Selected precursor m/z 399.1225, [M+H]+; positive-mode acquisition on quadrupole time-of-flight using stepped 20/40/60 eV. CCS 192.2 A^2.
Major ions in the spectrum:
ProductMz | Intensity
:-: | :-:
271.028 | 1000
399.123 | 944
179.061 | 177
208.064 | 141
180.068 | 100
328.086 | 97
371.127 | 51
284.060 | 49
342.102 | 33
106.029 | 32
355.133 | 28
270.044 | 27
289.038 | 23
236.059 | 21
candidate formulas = C17H28ClFO3S2 (0.0 ppm), C20H19ClN4O3 (+1.6 ppm), C13H22N2O12 (-5.2 ppm); 188 CHNOPSFCl formulas within 10 ppm
formula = C20H19ClN4O3
fragments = 371.127 C19H20ClN4O2+, 328.086 C17H15ClN3O2+, 179.061 C12H7N2+
groups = amide; lactam; benzene ring; furan; pyrazole; aryl chloride
smiles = CN1CCCN(C(=O)c2cc(-c3ccco3)n(-c3cccc(Cl)c3)n2)CC1=O
